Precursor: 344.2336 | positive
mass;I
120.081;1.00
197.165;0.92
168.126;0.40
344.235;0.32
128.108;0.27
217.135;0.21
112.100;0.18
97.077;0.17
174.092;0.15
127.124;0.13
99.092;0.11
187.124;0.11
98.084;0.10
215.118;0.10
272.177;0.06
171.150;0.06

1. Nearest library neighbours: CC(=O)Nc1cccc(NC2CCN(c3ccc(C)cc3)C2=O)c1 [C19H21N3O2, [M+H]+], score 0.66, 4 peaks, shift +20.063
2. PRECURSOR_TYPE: [M+H]+
3. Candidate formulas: C11H31FN7O2P (+0.7 ppm), C20H29N3O2 (+1.0 ppm), C14H31F2N3O4 (-5.7 ppm), C12H30FN5O5 (+9.4 ppm); 20 CHNOPSFCl formulas within 10 ppm
4. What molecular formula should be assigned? C20H29N3O2
5. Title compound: 1-(4-methylphenyl)-3-{4-[(oxolan-3-yl)methyl]piperazin-1-yl}pyrrolidin-2-one
6. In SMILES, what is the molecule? Cc1ccc(N2CCC(N3CCN(CC4CCOC4)CC3)C2=O)cc1
7. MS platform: Bruker timsTOF Pro 2
8. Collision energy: 40 eV
9. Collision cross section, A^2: 185.6
